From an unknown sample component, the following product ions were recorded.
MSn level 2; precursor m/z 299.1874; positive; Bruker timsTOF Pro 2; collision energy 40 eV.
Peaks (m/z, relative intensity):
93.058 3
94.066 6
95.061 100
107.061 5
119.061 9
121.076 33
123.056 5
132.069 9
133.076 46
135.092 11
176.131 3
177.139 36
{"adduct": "[M+H]+", "formula": "C17H22N4O", "smiles": "CC(C)C1CN(C(=O)Cc2cnn(C)c2)c2ccccc2N1"}
